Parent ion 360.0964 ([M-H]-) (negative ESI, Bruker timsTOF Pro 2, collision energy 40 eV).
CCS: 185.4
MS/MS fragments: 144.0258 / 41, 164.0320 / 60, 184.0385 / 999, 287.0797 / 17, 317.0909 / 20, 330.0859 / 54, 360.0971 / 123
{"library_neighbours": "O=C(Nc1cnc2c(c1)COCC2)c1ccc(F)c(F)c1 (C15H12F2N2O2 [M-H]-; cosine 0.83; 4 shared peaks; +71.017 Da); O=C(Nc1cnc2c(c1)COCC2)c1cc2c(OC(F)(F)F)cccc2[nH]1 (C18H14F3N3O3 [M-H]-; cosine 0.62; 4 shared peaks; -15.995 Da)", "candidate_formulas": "C18H14F3N3O2 (-0.4 ppm), C11H14F3N9S (-2.3 ppm), C21H16FN3S (-3.4 ppm), C15H23NO5S2 (+5.3 ppm), C13H21ClN5O3P (-9.4 ppm); 97 CHNOPSFCl formulas within 10 ppm", "formula": "C18H14F3N3O2", "smiles": "c1cc2cc(C(=O)Nc3cnc4c(c3)COCC4)[nH]c2cc1C(F)(F)F"}
